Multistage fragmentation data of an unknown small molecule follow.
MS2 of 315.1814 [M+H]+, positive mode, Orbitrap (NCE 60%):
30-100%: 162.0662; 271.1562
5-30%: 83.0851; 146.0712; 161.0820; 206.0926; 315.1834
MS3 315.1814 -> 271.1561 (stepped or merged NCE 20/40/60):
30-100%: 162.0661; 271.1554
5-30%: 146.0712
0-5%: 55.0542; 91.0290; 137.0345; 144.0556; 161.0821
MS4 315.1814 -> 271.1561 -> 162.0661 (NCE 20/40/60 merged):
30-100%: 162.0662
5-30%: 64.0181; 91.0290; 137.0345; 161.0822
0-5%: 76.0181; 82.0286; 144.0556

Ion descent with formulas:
C17H23N4O2+ -(C2H4O)-> C15H19N4O+
Q: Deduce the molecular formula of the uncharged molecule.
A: C17H22N4O2
Q: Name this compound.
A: 4-[4-(5-CYCLOHEXYL-1,2,4-OXADIAZOL-3-YL)PYRIDIN-2-YL]MORPHOLINE
Q: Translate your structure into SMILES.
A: c1cc(-c2noc(C3CCCCC3)n2)cc(N2CCOCC2)n1
